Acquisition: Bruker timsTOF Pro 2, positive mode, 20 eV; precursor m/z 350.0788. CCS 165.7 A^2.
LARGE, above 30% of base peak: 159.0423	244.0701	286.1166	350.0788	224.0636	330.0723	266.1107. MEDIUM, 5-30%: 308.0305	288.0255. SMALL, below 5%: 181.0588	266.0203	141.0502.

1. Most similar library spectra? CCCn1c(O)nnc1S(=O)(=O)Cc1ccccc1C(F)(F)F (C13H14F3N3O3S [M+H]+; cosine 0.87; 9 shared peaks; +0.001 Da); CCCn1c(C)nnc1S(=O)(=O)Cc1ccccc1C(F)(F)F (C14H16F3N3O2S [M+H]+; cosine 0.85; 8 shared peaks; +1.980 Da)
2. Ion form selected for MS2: [M+H]+
3. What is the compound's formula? C13H14F3N3O3S
4. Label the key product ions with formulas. 330.0723 C13H14F2N3O3S+, 288.0255 C10H8F2N3O3S+, 159.0423 C8H6F3+
5. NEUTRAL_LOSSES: FH (hydrogen fluoride) to 330.0723
6. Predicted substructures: sulfone; benzene ring; trifluoromethyl
7. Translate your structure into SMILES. CCCn1c(O)nnc1S(=O)(=O)Cc1cccc(C(F)(F)F)c1
